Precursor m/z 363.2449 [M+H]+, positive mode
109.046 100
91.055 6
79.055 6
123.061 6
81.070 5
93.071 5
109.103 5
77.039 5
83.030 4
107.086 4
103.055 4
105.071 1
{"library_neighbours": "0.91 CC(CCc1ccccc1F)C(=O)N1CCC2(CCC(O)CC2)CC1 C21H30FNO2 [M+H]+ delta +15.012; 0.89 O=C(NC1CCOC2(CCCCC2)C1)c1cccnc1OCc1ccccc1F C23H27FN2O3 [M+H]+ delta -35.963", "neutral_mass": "362.2370", "formula": "C21H31FN2O2", "fragments": "123.061 C8H8F+, 109.103 C8H13+, 109.046 C7H6F+, 81.070 C6H9+", "diagnostic_ions": "109.046 = fluorobenzyl", "name": "1-[2-(3-fluorophenyl)-2-methylpropyl]-3-{3-oxaspiro[5.5]undecan-9-yl}urea", "smiles": "CC(C)(CNC(=O)NC1CCC2(CCOCC2)CC1)c1cccc(F)c1", "instrument": "Bruker timsTOF Pro 2", "collision_energy": "60 eV", "ccs": "193.1"}
